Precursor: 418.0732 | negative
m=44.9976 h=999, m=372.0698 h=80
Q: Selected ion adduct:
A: [M+HCOO]-
Q: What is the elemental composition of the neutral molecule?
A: C19H17Cl2N3O
Q: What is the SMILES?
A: CN1CC(c2nc3ccccc3n2Cc2ccc(Cl)c(Cl)c2)CC1=O
Q: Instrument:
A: Orbitrap ID-X
Q: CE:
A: NCE 15%
